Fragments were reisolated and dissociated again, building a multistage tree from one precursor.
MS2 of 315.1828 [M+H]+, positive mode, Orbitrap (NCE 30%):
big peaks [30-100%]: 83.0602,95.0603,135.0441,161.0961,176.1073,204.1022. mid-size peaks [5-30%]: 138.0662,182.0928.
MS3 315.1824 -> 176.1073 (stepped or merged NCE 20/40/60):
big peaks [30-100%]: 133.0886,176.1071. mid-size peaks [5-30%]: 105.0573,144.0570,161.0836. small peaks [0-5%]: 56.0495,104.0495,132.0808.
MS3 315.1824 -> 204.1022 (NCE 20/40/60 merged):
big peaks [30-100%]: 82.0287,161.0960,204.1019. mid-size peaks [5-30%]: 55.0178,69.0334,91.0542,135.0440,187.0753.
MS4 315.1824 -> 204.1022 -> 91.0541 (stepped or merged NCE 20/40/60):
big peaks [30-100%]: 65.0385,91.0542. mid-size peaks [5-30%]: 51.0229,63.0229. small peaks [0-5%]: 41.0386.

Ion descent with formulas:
C17H23N4O2+ -(C6H9N3O)-> C11H14NO+
C17H23N4O2+ -(C5H9N3)-> C12H14NO2+ -(C5H7NO2)-> C7H7+
FORMULA: C17H22N4O2
SMILES: C1CCN(C(=O)NCc2cnn(C)c2)C1c1cccc(OC)c1
